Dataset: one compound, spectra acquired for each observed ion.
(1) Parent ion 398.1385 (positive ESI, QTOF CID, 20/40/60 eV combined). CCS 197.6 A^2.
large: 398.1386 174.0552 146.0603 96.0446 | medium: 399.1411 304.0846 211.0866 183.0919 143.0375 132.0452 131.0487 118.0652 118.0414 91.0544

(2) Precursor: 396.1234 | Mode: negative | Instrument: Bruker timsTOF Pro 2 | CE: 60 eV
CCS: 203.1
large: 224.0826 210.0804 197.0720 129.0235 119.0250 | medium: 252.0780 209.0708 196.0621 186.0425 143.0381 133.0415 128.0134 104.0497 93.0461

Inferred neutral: 397.1312 from 398.1385 as [M+H]+; 397.1307 from 396.1234 as [M-H]-
1. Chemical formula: C20H20ClN5O2
2. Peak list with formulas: from the [M+H]+ precursor, 183.0919 C12H11N2+, 174.0552 C10H8NO2+, 146.0603 C9H8NO+, 132.0452 C8H6NO+, 131.0487 C9H7O+
3. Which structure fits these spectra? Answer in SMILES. c1(C(=O)Nc2ccncc2)ccc(CNC(=O)Cn2nc(C)c(Cl)c2C)cc1
